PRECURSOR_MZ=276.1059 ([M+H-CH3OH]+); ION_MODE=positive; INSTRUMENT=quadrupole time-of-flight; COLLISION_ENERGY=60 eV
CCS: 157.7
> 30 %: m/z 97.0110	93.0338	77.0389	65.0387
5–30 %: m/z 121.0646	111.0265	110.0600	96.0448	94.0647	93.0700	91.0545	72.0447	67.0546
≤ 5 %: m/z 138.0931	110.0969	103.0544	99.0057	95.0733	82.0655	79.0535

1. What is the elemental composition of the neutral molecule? C16H21NO3S
2. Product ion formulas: 97.0110 C5H5S+, 93.0338 C6H5O+, 91.0545 C7H7+, 77.0389 C6H5+, 65.0387 C5H5+
3. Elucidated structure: COC(=O)C1C2CCC(C2)C1NC(=O)CCc1ccsc1
